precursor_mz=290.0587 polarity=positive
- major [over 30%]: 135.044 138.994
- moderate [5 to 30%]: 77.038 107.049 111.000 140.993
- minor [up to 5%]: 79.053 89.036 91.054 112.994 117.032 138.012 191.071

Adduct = [M+H]+
Neutral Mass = 289.0506
Formula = C15H12ClNO3
Fragments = 138.994 C7H4ClO+; 135.044 C8H7O2+; 111.000 C6H4Cl+; 107.049 C7H7O+; 91.054 C7H7+; 79.053 C6H7+; 77.038 C6H5+
Smiles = O=C(O)c1cccc(CNC(=O)c2cccc(Cl)c2)c1
Instrument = Bruker timsTOF Pro 2
Collision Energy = 40 eV
Ccs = 170.4
